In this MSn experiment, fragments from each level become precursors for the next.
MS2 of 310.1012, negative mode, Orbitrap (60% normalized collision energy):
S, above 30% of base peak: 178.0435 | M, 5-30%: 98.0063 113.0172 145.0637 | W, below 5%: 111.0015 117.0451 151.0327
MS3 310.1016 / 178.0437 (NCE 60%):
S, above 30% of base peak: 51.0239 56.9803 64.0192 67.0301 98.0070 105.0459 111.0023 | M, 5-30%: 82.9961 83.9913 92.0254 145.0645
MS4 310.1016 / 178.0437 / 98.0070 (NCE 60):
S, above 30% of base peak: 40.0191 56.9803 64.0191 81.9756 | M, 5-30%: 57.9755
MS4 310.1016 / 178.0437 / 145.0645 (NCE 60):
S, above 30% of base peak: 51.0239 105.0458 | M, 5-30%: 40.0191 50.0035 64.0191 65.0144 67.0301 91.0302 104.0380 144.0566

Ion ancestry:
C17H16N3OS-, minus C9H8O gives C8H8N3S-, minus HS gives C8H7N3-
1. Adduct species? [M-H]-
2. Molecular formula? C17H17N3OS
3. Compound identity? N-[2-METHYL-5-(1H-PYRAZOL-5-YL)THIOPHEN-3-YL]-3-PHENYLPROPANAMIDE
4. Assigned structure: c1cc(-c2cc(NC(=O)CCc3ccccc3)c(C)s2)[nH]n1
